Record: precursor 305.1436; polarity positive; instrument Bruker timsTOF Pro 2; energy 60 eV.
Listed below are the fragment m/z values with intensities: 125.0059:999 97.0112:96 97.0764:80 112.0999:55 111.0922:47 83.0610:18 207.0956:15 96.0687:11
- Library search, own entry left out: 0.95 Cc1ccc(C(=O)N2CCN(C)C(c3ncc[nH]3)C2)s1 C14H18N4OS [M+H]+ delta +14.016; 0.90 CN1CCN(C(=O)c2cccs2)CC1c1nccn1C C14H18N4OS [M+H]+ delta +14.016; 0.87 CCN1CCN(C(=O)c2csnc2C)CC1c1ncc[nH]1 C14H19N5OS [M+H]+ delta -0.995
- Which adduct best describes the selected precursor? [M+H]+
- Possible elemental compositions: C15H20N4OS (+1.8 ppm), C17H18F2N2O (-7.9 ppm), C7H19ClF2N8O (+8.2 ppm); 31 CHNOPSFCl formulas within 10 ppm
- Identify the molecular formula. C15H20N4OS
- Substructures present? amide; tertiary amine; piperazine; thiophene; imidazole
- Annotation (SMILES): C(C)N1CCN(C(=O)c2ccc(C)s2)CC1c1ncc[nH]1
